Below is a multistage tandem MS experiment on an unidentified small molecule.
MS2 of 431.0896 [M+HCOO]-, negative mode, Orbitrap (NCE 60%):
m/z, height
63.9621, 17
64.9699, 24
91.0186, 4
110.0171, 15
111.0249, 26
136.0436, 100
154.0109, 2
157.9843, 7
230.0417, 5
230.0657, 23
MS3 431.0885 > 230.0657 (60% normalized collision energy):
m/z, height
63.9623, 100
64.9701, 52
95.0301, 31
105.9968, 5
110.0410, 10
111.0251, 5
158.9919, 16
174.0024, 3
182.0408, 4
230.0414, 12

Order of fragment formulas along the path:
C18H18F3N2O5S- -(C8H5F2NO3)-> C10H13FNO2S-
formula: C17H17F3N2O3S
smiles: CCC(C)NS(=O)(=O)c1ccc(F)c(C(=O)Nc2ccc(F)c(F)c2)c1
